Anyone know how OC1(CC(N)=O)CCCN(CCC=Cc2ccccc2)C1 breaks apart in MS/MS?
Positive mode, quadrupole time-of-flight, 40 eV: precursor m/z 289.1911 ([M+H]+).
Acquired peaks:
strong (>30%): 91.0550 [C7H7+] 131.0861 [C10H11+]
medium (5-30%): 115.0549 [C9H7+] 116.0627 [C9H8+] 129.0706 [C10H9+] 226.1596 [C16H20N+]
weak (<5%): 96.0816 [C6H10N+] 103.0547 [C8H7+]
